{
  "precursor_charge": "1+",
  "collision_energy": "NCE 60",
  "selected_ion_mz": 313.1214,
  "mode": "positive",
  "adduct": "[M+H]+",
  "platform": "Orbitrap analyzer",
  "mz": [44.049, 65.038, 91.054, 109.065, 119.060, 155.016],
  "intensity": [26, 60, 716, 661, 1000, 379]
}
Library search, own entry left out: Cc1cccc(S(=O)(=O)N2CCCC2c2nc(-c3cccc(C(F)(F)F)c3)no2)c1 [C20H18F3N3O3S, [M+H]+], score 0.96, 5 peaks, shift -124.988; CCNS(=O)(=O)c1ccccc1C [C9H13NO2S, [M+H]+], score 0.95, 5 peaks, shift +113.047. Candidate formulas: C14H20N2O4S (-0.8 ppm), C14H17F5O2 (-2.4 ppm), C14H18ClFN4O (-3.8 ppm), C14H23ClF2OS (+4.8 ppm); 25 CHNOPSFCl formulas within 5 ppm. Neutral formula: C14H20N2O4S. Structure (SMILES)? Cc1ccc(S(=O)(=O)N(C)CC(=O)N2CCOCC2)cc1.
